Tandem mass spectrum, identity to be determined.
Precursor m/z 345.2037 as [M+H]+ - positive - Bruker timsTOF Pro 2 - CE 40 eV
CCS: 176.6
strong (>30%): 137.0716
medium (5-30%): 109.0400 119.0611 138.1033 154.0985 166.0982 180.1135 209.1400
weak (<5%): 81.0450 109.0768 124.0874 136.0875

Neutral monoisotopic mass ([M+H]+): 345.2037 - 1.0073 = 344.1964 Da
Mass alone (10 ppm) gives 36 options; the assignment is C17H24N6O2, error +1.0 ppm, RDBE 9.
Diagnostic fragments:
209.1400 C10H17N4O+, loss of C7H8N2O
180.1135 C9H14N3O+, loss of C8H11N3O
166.0982 C8H12N3O+, loss of C9H13N3O
138.1033 C7H12N3+, loss of C10H13N3O2
137.0716 C7H9N2O+, loss of C10H16N4O
Match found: C17H24N6O2 / CCCc1[nH]ncc1C(=O)N1CCOC(c2ccnc(N(C)C)n2)C1
